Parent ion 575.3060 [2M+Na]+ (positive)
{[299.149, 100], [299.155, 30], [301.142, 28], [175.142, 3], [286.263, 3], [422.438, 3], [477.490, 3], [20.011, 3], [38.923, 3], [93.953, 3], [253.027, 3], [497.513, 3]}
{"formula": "C14H20N4O2", "instrument": "Bruker timsTOF Pro 2", "collision_energy": "stepped 20/40/60 eV", "ccs": "238.6"}
